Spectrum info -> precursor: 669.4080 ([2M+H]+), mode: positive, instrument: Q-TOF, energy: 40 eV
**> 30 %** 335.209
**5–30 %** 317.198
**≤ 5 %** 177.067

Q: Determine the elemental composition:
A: C17H26N4O3
Q: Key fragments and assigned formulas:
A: 335.209 C17H27N4O3+, 317.198 C17H25N4O2+, 177.067 C9H9N2O2+
Q: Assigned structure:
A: CC(C)(O)CN1CCN(C(=O)c2ccc(CNC(N)=O)cc2)CC1
